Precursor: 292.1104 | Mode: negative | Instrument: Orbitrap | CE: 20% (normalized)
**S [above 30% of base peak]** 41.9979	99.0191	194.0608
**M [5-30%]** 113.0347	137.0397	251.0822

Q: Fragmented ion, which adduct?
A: [M-H]-
Q: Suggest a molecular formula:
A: C14H16FN3O3
Q: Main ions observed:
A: 41.9979 CNO-
Q: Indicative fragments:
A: 41.9979 = cyanate
Q: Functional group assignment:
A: alcohol; urea; benzene ring; aryl fluoride
Q: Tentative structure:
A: Cc1nocc1NC(=O)NCC(C)(O)c1ccc(F)cc1
